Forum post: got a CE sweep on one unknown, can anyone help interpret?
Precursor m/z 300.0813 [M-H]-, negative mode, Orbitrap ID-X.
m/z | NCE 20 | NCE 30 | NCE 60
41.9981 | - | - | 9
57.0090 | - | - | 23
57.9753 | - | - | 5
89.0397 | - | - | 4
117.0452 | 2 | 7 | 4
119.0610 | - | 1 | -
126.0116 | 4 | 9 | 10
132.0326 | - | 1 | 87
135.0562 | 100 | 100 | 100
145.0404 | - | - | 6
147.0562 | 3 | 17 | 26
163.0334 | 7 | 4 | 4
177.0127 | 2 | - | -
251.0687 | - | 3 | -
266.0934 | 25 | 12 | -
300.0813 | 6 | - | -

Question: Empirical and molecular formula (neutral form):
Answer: C15H15N3O2S
Question: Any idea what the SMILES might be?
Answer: COc1ccccc1NC(=S)NNC(=O)c1ccccc1
